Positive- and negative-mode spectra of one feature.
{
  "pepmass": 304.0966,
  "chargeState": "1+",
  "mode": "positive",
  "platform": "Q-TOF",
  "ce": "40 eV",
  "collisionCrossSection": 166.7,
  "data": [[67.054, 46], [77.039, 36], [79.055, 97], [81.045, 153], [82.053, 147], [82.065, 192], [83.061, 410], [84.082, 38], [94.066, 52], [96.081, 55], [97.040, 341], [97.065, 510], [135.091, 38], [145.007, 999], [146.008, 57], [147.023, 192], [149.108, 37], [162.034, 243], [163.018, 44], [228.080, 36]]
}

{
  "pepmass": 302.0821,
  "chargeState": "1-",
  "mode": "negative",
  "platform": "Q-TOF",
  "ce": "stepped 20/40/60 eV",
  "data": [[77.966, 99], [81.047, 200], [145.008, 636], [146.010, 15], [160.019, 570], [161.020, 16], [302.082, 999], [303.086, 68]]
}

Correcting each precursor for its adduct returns 303.0893 from 304.0966 as [M+H]+, 303.0894 from 302.0821 as [M-H]-.
FORMULA	C11H17N3O5S
FRAGMENTS	from the [M+H]+ precursor, 162.034 C4H8N3O2S+, 147.023 C4H7N2O2S+, 145.007 C4H5N2O2S+, 97.065 C6H9O+, 83.061 C4H7N2+
SMILES	Cn1nccc1S(=O)(=O)NC(C(=O)O)C1CCOCC1
NAME	2-(1-methyl-1H-pyrazole-5-sulfonamido)-2-(oxan-4-yl)acetic acid
